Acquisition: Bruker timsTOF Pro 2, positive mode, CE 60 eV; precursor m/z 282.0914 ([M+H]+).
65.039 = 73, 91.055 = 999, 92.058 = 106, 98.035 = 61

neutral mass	281.0834
formula	C12H15N3O3S
fragments	98.035 C3H4N3O+; 91.055 C7H7+
smiles	CCCn1c(O)nnc1S(=O)(=O)Cc1ccccc1
